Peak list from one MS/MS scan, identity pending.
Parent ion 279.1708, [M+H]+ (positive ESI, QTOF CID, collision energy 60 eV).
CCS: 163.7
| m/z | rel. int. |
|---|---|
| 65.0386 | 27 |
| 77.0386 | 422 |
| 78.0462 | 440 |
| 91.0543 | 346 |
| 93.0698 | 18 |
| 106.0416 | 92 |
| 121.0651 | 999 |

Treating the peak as [M+H]+ leaves a neutral of 279.1708 - 1.0073 = 278.1635 Da.
Taking C15H22N2O3 from the 12 candidates at 10 ppm (+1.7 ppm error, RDBE 6).
Interpretation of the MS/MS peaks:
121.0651 C8H9O+, loss of C7H14N2O2; methoxybenzyl
106.0416 C7H6O+, loss of C8H17N2O2
91.0543 C7H7+, loss of C8H16N2O3; benzyl/tropylium
78.0462 C6H6+, loss of C9H17N2O3
77.0386 C6H5+, loss of C9H18N2O3; phenyl
Everything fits 2-(methoxymethyl)-1-[(4-methoxyphenyl)methyl]pyrrolidine-2-carboxamide, C15H22N2O3, SMILES COCC1(C(N)=O)CCCN1Cc1ccc(OC)cc1.
